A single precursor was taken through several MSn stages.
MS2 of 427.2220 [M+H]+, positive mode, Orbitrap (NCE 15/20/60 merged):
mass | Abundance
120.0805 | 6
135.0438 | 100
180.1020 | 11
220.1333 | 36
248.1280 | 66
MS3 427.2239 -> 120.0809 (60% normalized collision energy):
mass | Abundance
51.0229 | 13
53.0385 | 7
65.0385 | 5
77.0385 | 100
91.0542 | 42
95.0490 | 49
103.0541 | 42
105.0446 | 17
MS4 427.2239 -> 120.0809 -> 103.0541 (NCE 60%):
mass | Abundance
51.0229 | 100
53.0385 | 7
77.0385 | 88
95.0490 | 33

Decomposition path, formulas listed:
C24H31N2O5+ -(C16H21NO5)-> C8H10N+ -(H3N)-> C8H7+
Chemical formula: C24H30N2O5
Structure, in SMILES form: COC(=O)C(Cc1ccccc1)NC(=O)C(CC(C)C)NC(=O)c1ccc(OC)cc1
